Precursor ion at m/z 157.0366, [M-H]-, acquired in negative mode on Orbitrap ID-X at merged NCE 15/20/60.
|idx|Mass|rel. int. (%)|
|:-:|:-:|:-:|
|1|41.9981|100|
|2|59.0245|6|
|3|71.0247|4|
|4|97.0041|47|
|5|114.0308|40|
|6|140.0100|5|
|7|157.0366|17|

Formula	C4H6N4O3
Precursor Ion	C4H5N4O3-
Rdbe	4
Smiles	NC(=O)NC1NC(=O)NC1=O
Name	allantoin
Reported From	Aristolochia mollissima, Aristolochia kaempferi, Solanum lycopersicum, Rhinacanthus nasutus, among others
